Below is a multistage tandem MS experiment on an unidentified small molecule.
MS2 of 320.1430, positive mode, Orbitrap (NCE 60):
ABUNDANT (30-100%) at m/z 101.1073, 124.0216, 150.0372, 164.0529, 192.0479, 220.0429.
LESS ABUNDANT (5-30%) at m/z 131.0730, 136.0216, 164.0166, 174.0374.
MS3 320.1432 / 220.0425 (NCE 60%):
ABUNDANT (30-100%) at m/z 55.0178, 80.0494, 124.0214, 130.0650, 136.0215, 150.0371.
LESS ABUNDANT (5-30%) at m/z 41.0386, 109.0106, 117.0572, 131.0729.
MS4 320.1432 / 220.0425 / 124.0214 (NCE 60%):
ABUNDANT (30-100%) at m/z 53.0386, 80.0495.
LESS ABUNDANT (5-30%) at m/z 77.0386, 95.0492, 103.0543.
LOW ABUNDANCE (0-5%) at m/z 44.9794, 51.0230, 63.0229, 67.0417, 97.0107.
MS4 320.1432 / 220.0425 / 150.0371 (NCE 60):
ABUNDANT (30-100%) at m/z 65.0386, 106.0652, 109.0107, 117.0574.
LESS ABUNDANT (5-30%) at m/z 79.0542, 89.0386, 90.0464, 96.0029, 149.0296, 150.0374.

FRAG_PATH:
C16H22N3O2S+, minus C5H12N2 gives C11H10NO2S+, minus C5H4O2 gives C6H6NS+
C16H22N3O2S+, minus C5H12N2 gives C11H10NO2S+, minus C3H2O2 gives C8H8NS+
Adduct	[M+H]+
Formula	C16H21N3O2S
Smiles	CN1CCN(C(=O)CC2CSc3ccccc3NC2=O)CC1
